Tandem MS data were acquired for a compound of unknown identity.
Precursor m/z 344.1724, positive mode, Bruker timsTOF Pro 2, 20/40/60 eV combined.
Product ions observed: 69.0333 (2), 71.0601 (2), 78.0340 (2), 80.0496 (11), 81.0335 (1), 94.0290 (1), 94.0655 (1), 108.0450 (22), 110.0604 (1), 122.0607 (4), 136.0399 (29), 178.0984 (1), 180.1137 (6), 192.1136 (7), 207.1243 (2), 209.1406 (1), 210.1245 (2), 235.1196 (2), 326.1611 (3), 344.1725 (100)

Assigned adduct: [M+H]+. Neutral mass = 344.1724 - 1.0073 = 343.1651 Da.
Entry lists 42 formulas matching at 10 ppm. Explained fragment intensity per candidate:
C14H22FN5O4 -1.3 ppm, 100%
C17H21N5O3 +2.0 ppm, 100%
C15H26N3O4P -2.8 ppm, 100%
C16H26ClN3O3 -3.3 ppm, 100%
C12H22ClN9O +4.5 ppm, 100%
Explained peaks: C17H21N5O3 ties C14H22FN5O4. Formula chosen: C17H21N5O3 (+2.0 ppm, RDBE 10).
MS2 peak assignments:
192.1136 C10H14N3O+, loss of C7H8N2O2
180.1137 C9H14N3O+, loss of C8H8N2O2
136.0399 C7H6NO2+, loss of C10H16N4O
108.0450 C6H6NO+, loss of C11H16N4O2
80.0496 C5H6N+, loss of C12H16N4O3
These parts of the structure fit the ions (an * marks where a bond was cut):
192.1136 *CCC(C*)c1cc(O)nc(N(C)C)n1
136.0399 *C(=O)c1ncoc1C1CC1
108.0450 *c1ncoc1C1CC1
Taken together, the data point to n1c(C2CCN(C(=O)c3ncoc3C3CC3)C2)cc(O)nc1N(C)C (C17H21N5O3).
